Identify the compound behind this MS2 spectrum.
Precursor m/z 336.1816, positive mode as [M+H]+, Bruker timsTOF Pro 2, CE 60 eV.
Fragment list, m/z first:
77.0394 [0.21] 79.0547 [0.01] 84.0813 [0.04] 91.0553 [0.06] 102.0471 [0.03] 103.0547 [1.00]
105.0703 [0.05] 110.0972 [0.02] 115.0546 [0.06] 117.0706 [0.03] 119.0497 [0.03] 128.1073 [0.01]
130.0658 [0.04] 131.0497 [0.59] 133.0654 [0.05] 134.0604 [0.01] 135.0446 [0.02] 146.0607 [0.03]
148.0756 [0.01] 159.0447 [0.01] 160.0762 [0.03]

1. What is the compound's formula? C18H25NO5
2. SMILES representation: COCC1CN(C(=O)CCc2ccccc2C(=O)O)CC(C)(C)O1
3. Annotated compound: 2-{3-[6-(methoxymethyl)-2,2-dimethylmorpholin-4-yl]-3-oxopropyl}benzoic acid
